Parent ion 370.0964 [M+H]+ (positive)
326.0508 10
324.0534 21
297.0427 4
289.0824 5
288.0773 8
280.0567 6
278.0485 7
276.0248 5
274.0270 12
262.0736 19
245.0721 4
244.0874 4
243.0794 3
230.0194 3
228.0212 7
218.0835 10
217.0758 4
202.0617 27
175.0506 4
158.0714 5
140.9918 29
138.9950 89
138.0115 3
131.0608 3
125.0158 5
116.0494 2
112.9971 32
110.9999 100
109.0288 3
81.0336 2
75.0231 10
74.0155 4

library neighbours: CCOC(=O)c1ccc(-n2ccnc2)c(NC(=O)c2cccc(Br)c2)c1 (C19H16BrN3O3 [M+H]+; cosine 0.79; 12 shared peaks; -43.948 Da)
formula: C19H16ClN3O3
fragments: 324.0534 C17H11ClN3O2+, 288.0773 C17H10N3O2+, 278.0485 C16H9ClN3+, 274.0270 C14H9ClNO3+, 202.0617 C10H8N3O2+, 138.9950 C7H4ClO+, 110.9999 C6H4Cl+, 75.0231 C6H3+
groups: ester, amide, benzene ring, imidazole, aryl chloride
smiles: CCOC(=O)c1ccc(-n2ccnc2)c(NC(=O)c2ccc(Cl)cc2)c1
name: ethyl 3-(4-chlorobenzamido)-4-(1H-imidazol-1-yl)benzoate
instrument: Bruker timsTOF Pro 2
collision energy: 60 eV
ccs: 195.1
